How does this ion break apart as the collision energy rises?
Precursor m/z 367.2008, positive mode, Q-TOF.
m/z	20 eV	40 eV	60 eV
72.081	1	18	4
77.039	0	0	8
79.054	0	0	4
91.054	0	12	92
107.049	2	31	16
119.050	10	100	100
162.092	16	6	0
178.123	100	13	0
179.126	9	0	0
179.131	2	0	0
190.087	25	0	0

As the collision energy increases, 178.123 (C11H16NO+) gives way to 119.050 (C8H7O+) as the dominant ion.
Which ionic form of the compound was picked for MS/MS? [M+H]+. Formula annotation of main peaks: 190.087 C11H12NO2+; 178.123 C11H16NO+; 162.092 C10H12NO+; 119.050 C8H7O+; 107.049 C7H7O+; 91.054 C7H7+; 72.081 C4H10N+. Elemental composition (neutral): C22H26N2O3. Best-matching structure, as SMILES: O1c2ccccc2CN(C(=O)C(C)NC(=O)c2cccc(C)c2)CC1(C)C.
